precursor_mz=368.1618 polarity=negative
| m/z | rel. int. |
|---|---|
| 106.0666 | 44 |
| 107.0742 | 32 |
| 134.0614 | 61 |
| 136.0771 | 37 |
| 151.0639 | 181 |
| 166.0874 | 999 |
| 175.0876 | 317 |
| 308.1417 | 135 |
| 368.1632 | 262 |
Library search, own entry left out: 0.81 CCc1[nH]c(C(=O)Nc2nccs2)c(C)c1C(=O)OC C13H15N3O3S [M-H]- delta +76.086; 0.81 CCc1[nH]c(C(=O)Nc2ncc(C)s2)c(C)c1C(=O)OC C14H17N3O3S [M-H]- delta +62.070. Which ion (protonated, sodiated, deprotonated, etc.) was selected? [M-H]-. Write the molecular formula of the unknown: C20H23N3O4. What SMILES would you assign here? CCc1[nH]c(C(=O)Nc2ccc(N3CCCC3=O)cc2)c(C)c1C(=O)OC. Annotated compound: methyl 2-ethyl-4-methyl-5-{[4-(2-oxopyrrolidin-1-yl)phenyl]carbamoyl}-1H-pyrrole-3-carboxylate. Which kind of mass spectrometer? Bruker timsTOF Pro 2. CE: 40 eV. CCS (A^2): 202.9.
